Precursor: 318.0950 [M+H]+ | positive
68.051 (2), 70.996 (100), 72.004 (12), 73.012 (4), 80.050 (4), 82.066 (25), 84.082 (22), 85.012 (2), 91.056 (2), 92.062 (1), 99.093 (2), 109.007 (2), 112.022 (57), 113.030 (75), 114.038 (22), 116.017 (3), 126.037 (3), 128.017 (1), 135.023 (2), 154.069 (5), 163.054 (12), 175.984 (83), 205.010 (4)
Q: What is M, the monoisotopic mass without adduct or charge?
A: 317.0868
Q: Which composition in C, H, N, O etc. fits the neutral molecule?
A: C12H19N3O3S2
Q: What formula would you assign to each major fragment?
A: 175.984 C5H6NO2S2+; 113.030 C5H7NS+; 112.022 C5H6NS+
Q: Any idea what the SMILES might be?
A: C1CN(S(=O)(=O)c2sc(C)nc2C)CCC1NC(C)=O
Q: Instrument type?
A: Bruker timsTOF Pro 2
Q: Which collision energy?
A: 60 eV
Q: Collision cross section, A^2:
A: 163.2
